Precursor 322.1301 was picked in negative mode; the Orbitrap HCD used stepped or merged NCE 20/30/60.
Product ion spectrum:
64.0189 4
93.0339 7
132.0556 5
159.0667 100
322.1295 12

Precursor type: [M-H]-. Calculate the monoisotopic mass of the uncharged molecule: 323.1382. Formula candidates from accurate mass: C9H21N7O4S (-0.6 ppm), C14H23F2NO3S (+2.2 ppm), C17H17N5O2 (-2.6 ppm), C15H16F3N5 (+4.9 ppm); 18 CHNOPSFCl formulas within 5 ppm. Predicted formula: C17H17N5O2. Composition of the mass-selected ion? C17H16N5O2-. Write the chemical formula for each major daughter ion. 159.0667 C8H7N4-. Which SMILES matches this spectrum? n1nc(C2CC2)n2nc(C(=O)Nc3ccc(OC)cc3C)ccc12.
